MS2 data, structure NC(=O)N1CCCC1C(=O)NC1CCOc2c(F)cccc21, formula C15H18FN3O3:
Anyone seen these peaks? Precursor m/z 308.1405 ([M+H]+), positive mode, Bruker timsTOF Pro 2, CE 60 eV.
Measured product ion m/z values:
70.066=15 <C4H8N+>
77.039=31 <C6H5+>
95.028=2 <C6H4F+>
97.046=4 <C6H6F+>
102.047=5
103.055=100 <C8H7+>
109.045=3 <C7H6F+>
113.071=5 <C5H9N2O+>
123.061=35 <C8H8F+>
133.046=3 <C9H6F+>
151.056=7 <C9H8FO+>
CCS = 264.2
